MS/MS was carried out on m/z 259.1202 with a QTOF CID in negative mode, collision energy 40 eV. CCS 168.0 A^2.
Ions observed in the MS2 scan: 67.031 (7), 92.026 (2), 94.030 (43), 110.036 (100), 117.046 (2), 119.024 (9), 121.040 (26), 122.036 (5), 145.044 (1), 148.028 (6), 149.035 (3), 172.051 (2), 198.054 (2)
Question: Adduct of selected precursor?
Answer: [M-H]-
Question: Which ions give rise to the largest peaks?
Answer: 121.040 C6H5N2O-; 110.036 C4H4N3O-; 94.030 C5H4NO-
Question: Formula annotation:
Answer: C13H16N4O2
Question: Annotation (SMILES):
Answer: CC(C)Oc1ncccc1CNC(=O)c1cc[nH]n1
